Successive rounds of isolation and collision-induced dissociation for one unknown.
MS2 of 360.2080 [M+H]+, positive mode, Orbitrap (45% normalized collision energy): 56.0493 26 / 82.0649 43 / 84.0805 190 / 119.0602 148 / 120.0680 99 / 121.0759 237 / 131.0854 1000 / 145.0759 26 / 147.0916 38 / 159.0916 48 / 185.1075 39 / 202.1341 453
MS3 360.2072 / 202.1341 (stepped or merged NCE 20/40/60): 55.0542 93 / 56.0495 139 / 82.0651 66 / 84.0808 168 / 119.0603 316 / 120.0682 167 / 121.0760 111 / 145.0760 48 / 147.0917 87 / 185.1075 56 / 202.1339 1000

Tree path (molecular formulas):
C23H26N3O+, minus C11H10O gives C12H16N3+
FORMULA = C23H25N3O
NAME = 4-{1H-pyrrolo[2,3-b]pyridin-3-yl}-1-(1,2,3,4-tetrahydronaphthalene-1-carbonyl)piperidine
SMILES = O=C(C1CCCc2ccccc21)N1CCC(c2c[nH]c3ncccc23)CC1
